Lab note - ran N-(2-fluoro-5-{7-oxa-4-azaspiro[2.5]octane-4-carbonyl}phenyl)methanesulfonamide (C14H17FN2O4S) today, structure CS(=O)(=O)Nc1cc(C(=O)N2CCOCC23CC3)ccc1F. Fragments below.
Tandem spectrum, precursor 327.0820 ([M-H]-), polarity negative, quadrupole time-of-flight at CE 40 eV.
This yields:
medium: 154.030, 187.011 [C7H6FNO2S-], 197.072 [C12H9N2O-], 228.090 [C13H12N2O2-], 247.088 [C13H12FN2O2-] | strong: 248.096, 249.104 [C13H14FN2O2-], 327.081 [C14H16FN2O4S-]
Collision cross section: 171.3
